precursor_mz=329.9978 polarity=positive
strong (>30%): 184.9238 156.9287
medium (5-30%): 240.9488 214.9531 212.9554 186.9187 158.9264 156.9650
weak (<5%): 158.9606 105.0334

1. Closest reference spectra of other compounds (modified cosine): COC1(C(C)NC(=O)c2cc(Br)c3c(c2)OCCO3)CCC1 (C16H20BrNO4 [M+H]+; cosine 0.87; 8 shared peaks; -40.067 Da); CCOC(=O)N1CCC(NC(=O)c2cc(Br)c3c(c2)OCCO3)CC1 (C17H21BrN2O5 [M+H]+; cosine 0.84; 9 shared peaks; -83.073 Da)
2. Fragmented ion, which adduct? [M+H]+
3. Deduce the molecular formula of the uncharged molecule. C12H12BrNO5
4. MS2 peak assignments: 184.9238 C6H2BrO2+; 156.9650 C6H6Br+; 156.9287 C5H2BrO+
5. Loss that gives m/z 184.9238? C6H11NO3
6. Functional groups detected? carboxylic acid, amide, benzene ring, aryl bromide
7. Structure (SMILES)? O=C(O)C(C)NC(=O)c1cc(Br)c2c(c1)OCCO2
8. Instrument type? Bruker timsTOF Pro 2
9. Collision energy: 60 eV
10. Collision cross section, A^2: 164.1
